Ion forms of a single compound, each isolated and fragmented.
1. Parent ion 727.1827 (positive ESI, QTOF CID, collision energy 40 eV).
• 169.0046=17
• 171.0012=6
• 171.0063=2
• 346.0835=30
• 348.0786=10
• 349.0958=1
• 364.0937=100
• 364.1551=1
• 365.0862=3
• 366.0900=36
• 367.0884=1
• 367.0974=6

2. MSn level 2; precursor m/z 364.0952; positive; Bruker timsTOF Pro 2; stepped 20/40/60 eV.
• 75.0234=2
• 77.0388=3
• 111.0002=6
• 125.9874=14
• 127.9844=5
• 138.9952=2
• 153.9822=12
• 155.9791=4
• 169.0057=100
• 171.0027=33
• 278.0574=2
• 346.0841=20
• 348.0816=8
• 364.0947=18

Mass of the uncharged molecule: 363.0877 from 727.1827 as [2M+H]+; 363.0879 from 364.0952 as [M+H]+.
What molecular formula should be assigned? C18H18ClNO5. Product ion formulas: from the [M+H]+ precursor, 346.0841 C18H17ClNO4+, 169.0057 C8H6ClO2+, 153.9822 C7H3ClO2+, 125.9874 C6H3ClO+, 111.0002 C6H4Cl+. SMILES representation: COc1cccc(Cl)c1C(=O)Nc1ccc(OCCCC(=O)O)cc1. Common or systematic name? 4-[4-(2-chloro-6-methoxybenzamido)phenoxy]butanoic acid.
